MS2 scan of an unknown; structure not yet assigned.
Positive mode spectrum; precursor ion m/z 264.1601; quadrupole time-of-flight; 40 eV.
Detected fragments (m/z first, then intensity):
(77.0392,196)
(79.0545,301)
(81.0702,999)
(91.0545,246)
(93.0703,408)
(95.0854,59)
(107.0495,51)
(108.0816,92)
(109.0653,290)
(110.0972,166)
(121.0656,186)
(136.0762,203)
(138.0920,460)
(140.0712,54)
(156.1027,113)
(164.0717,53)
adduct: [M+H]+
formula: C15H21NO3
smiles: O=C(O)C1CC12CCN(C(=O)C1CC=CCC1)CC2
